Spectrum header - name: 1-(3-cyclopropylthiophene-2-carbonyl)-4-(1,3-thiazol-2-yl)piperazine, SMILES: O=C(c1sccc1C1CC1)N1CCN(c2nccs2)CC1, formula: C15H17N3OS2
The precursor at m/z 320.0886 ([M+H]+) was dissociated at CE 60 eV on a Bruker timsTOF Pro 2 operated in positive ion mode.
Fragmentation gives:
mz,intensity
77.040,28
79.056,41
97.012,7
123.027,100
